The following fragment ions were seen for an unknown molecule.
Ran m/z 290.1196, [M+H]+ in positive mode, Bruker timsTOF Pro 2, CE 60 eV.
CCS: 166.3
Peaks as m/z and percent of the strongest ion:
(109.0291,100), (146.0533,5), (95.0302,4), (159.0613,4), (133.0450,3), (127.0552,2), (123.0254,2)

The [M+H]+ assignment implies a neutral mass of 290.1196 - 1.0073 = 289.1123 Da.
28 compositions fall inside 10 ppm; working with C16H16FNO3 (+3.1 ppm; RDBE 9).
Consistent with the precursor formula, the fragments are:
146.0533 C10H7F+, loss of C6H10NO3
95.0302 C6H4F+, loss of C10H13NO3
Bond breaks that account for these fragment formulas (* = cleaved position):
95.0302 *c1ccc(F)cc1
Name: 2-(4-fluorophenyl)-4-(2-methylfuran-3-carbonyl)morpholine; Formula: C16H16FNO3; SMILES: o1ccc(C(=O)N2CCOC(c3ccc(F)cc3)C2)c1C
